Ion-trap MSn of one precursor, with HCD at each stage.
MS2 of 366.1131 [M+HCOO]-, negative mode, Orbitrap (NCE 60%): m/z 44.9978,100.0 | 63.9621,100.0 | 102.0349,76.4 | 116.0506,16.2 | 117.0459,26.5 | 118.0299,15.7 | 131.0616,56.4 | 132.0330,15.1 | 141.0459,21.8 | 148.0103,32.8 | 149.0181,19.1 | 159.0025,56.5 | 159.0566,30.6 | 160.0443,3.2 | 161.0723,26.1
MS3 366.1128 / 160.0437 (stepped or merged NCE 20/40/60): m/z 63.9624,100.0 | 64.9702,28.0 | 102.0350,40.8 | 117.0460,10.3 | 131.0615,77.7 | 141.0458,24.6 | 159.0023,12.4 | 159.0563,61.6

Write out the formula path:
C16H20N3O5S-, minus C10H10N2O3 gives C6H10NO2S-
Formula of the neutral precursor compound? C15H19N3O3S. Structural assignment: N#Cc1ccc(S(=O)(=O)N2CCCC3CC32)c(NCCO)c1.
